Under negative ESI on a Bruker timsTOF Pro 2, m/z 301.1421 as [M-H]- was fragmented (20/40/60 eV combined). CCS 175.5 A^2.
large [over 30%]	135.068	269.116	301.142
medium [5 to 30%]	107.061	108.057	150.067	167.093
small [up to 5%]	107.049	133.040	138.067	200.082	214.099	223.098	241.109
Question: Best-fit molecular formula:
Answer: C14H18N6O2
Question: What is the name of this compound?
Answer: 4-[(3S,4S)-1-(5-cyclopropyl-1H-pyrazole-3-carbonyl)-4-methoxypyrrolidin-3-yl]-1H-1,2,3-triazole
Question: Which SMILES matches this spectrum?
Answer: c1c(C(=O)N2CC(OC)C(c3c[nH]nn3)C2)n[nH]c1C1CC1
